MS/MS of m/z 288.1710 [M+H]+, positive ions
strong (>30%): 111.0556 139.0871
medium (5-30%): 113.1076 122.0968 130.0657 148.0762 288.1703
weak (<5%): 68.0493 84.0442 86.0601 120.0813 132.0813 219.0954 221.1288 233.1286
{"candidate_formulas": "C16H21N3O2 (+1.2 ppm), C13H25ClF3N (+3.3 ppm), C14H20F3N3 (+9.7 ppm); 14 CHNOPSFCl formulas within 10 ppm", "formula": "C16H21N3O2", "fragments": "148.0762 C9H10NO+, 139.0871 C7H11N2O+, 122.0968 C8H12N+, 113.1076 C6H13N2+, 111.0556 C5H7N2O+", "rdbe": "8", "name": "N-(2-cyano-2-methylethyl)-N-ethyl-N'-(2-ethylphenyl)ethanediamide", "smiles": "CCc1ccccc1NC(=O)C(=O)N(CC)CC(C)C#N", "instrument": "Bruker timsTOF Pro 2", "collision_energy": "20 eV", "ccs": "165.7"}
